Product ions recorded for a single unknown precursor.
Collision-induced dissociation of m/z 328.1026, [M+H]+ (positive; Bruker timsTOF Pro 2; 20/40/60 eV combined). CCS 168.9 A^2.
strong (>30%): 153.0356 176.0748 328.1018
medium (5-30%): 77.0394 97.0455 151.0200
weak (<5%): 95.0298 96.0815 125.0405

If [M+H]+ is correct, the neutral compound is 328.1026 - 1.0073 = 327.0953 Da.
Formula: C15H18FNO4S, +3.9 ppm, RDBE 7 (one of 61 candidates at 10 ppm).
MS2 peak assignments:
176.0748 C7H14NO2S+, loss of C8H5FO2
153.0356 C8H6FO2+, loss of C7H13NO2S
151.0200 C8H4FO2+, loss of C7H15NO2S
97.0455 C6H6F+, loss of C9H13NO4S
96.0815 C6H10N+, loss of C9H9FO4S
95.0298 C6H4F+, loss of C9H15NO4S
So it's C=CCN(Cc1ccc(F)cc1C(=O)O)C1CCS(=O)(=O)C1, which fits C15H18FNO4S.
